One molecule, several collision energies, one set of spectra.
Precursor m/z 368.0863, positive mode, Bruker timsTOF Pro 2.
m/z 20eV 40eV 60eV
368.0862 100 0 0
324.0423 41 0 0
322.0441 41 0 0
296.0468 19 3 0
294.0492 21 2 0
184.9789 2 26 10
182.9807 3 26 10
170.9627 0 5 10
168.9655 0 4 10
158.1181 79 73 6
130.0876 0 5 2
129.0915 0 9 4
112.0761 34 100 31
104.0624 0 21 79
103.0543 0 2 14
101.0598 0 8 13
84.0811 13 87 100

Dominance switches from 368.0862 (C17H23BrNO3+) to 84.0811 (C5H10N+) across the collision energy range.
Adduct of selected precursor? [M+H]+
Which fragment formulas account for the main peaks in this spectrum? 322.0441 C15H17BrNO2+, 294.0492 C14H17BrNO+, 182.9807 C8H8Br+, 168.9655 C7H6Br+, 158.1181 C8H16NO2+, 112.0761 C6H10NO+, 104.0624 C8H8+, 101.0598 C5H9O2+
MolecularFormula: C17H22BrNO3
Exam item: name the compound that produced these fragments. ethyl 1-[3-(3-bromophenyl)propanoyl]piperidine-3-carboxylate
Canonical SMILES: CCOC(=O)C1CCCN(C(=O)CCc2cccc(Br)c2)C1
